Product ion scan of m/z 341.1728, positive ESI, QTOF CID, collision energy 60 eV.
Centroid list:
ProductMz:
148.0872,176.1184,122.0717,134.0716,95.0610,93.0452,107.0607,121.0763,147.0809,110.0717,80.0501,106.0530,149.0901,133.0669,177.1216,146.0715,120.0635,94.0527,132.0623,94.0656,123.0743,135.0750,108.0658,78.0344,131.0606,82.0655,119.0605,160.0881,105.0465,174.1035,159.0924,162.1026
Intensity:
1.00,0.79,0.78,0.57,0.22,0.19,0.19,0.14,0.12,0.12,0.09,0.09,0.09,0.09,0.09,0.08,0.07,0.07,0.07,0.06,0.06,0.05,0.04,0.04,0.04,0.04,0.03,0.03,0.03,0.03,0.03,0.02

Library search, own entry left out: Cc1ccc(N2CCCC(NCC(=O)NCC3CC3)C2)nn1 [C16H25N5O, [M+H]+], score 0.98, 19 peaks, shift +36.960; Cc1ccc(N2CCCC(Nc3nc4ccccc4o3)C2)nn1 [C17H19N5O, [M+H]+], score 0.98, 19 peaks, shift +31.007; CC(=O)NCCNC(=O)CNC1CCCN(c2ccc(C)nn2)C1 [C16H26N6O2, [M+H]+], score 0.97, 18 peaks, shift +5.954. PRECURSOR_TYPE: [M+H]+. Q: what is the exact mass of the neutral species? 340.1648. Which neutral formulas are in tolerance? C15H29ClO6 (+0.8 ppm), C14H29O7P (+1.3 ppm), C17H20N6O2 (+2.2 ppm), C16H25ClN4O2 (-3.2 ppm); 49 CHNOPSFCl formulas within 10 ppm. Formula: C17H20N6O2. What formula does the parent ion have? C17H21N6O2+. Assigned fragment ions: 176.1184 C10H14N3+; 148.0872 C8H10N3+; 134.0716 C7H8N3+; 122.0717 C6H8N3+; 121.0763 C7H9N2+; 107.0607 C6H7N2+; 95.0610 C5H7N2+; 93.0452 C5H5N2+. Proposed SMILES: c1cocc1-c1noc(CNC2CCCN(c3ccc(C)nn3)C2)n1.
